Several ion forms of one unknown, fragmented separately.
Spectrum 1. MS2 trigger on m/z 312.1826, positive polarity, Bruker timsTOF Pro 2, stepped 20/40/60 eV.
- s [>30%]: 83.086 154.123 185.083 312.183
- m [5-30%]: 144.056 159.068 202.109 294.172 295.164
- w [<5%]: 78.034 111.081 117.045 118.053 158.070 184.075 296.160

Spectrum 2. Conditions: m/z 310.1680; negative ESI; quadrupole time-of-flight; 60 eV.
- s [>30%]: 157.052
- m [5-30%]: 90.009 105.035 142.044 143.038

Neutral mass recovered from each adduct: 311.1753 from 312.1826 as [M+H]+; 311.1753 from 310.1680 as [M-H]-.
{"formula": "C17H21N5O", "fragments": "from the [M-H]- precursor, 157.052 C8H5N4-", "smiles": "N#Cc1c(NCCNC(=O)C2CCCCC2)nc2ccccn12", "name": "N-[2-({3-cyanoimidazo[1,2-a]pyridin-2-yl}amino)ethyl]cyclohexanecarboxamide"}
